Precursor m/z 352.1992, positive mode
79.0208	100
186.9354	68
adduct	[M+Na]+
formula	C19H27N3O2
precursor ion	C19H27N3NaO2+
instrument	Orbitrap ID-X
collision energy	NCE 60
